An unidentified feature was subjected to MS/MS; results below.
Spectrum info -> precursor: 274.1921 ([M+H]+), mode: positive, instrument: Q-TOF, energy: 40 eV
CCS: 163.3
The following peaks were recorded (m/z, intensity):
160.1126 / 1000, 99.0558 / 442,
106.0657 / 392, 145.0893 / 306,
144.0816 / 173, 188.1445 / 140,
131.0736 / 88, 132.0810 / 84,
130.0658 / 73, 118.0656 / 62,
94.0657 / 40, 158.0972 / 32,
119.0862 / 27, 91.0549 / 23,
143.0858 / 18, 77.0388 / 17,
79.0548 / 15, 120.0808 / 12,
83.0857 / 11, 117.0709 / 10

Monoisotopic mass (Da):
273.1841
Assign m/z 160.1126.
C11H14N+
Which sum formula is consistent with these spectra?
C16H23N3O
What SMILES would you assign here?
CC(Nc1ccccc1CN1CCNC1=O)C1CCC1
Which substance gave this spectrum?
1-({2-[(1-cyclobutylethyl)amino]phenyl}methyl)imidazolidin-2-one
